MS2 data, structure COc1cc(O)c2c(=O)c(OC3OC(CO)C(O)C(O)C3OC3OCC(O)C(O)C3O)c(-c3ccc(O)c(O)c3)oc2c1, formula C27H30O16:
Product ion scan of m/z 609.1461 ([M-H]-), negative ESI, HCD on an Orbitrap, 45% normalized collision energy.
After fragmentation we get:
165.019,47 | 271.023,60 C14H7O6- | 299.018,505 C15H7O7- | 314.042,1000 C16H10O7- | 315.049,49 C16H11O7-
